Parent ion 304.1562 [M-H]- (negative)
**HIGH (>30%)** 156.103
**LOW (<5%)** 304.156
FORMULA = C17H23NO4
GROUPS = carboxylic acid, amide, methoxy, benzene ring, piperidine
SMILES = c1(CC(=O)N2CCCCC2CCC(=O)O)ccc(OC)cc1
INSTRUMENT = Bruker timsTOF Pro 2
COLLISION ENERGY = 20 eV
CCS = 183.6
